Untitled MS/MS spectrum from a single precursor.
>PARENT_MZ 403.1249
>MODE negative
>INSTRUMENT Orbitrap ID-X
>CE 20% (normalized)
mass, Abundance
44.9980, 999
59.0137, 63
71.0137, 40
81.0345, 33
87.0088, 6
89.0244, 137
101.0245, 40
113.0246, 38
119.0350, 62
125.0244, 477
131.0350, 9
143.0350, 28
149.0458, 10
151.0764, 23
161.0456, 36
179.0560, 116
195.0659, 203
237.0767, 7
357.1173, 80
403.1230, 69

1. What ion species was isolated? [M+HCOO]-
2. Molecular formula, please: C16H22O9
3. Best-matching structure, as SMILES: OCC1OC(OC2OC=C3C(=O)OCCC3C2C=C)C(O)C(O)C1O
4. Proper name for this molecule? Sweroside
